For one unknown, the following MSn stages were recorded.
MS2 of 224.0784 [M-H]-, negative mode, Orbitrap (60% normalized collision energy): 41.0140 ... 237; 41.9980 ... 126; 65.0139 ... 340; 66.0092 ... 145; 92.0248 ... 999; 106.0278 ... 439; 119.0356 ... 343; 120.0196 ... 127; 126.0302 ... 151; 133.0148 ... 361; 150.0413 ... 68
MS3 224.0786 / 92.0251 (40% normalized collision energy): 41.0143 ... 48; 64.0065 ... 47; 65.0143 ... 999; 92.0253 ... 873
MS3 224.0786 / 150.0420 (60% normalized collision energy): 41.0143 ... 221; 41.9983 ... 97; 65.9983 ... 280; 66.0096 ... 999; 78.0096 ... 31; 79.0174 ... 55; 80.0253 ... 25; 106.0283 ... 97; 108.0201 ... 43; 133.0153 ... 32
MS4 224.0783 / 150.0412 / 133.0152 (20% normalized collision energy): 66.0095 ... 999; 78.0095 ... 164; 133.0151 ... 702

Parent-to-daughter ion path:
C8H10N5O3-, minus C3H6O2 gives C5H4N5O-, minus H3N gives C5HN4O-
Q: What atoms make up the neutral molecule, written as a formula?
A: C8H11N5O3
Q: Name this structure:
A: acyclovir
Q: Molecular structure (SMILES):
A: Nc1nc(=O)c2ncn(COCCO)c2[nH]1
Q: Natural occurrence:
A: Epicoccum nigrum
